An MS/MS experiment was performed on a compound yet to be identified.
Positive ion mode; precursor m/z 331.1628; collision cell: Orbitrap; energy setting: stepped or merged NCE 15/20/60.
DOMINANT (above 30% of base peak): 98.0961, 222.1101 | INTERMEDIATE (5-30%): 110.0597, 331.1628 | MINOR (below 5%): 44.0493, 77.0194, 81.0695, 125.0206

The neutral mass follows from [M+H]+ as 331.1628 - 1.0073 = 330.1555 Da.
Elemental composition C16H21F3N2O2 (0.0 ppm, RDBE 6), picked from 24 formulas within 5 ppm.
Explaining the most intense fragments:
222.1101 C10H15F3NO+, loss of C6H7NO
125.0206 C4H4F3O+, loss of C12H18N2O
110.0597 C6H8NO+, loss of C10H14F3NO
98.0961 C6H12N+, loss of C10H10F3NO2
The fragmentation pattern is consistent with Cc1cccnc1OCC1CCN(C(=O)CCC(F)(F)F)CC1, formula C16H21F3N2O2.
